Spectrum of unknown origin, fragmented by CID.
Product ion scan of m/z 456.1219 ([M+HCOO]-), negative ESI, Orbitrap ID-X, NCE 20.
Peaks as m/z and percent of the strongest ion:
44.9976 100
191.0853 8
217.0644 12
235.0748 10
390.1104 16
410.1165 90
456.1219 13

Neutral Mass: 411.1240
Precursor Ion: C17H22F4N3O5S-
Fragments: 410.1165 C16H20F4N3O3S-, 390.1104 C16H19F3N3O3S-, 191.0853 C7H15N2O2S-
Neutral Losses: CH2O2 (formic acid from the adduct) to 410.1165
Formula: C16H21F4N3O3S
Rdbe: 6
Groups: sulfonamide, urea, benzene ring, piperidine, trifluoromethyl, aryl fluoride
Smiles: CCS(=O)(=O)N1CCC(NC(=O)NCc2ccc(F)cc2C(F)(F)F)CC1
